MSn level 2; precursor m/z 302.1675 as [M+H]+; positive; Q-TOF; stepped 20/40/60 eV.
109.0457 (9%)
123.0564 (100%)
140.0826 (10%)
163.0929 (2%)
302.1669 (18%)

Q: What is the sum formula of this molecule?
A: C17H20FN3O
Q: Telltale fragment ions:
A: 109.0457 = fluorobenzyl
Q: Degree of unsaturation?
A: 9
Q: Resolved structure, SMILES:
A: C1C(NC(=O)c2n[nH]c(C)c2C)CCC1c1cccc(F)c1
